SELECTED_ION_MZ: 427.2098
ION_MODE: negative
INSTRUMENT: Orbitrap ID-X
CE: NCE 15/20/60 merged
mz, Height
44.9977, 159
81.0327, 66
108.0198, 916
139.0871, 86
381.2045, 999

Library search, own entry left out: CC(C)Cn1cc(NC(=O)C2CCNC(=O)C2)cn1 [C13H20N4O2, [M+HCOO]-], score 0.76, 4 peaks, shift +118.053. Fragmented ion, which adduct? [M+HCOO]-. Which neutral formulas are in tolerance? C20H26N6O2 (-0.3 ppm), C15H27ClN10 (+1.9 ppm), C19H30N2O6 (+3.2 ppm), C17H27FN6O3 (-3.3 ppm); 29 CHNOPSFCl formulas within 5 ppm. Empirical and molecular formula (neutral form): C20H26N6O2. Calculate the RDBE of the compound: 11. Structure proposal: O=C(Nc1cnn(Cc2ccncc2)c1)C1CCCN(C(=O)N2CCCC2)C1.
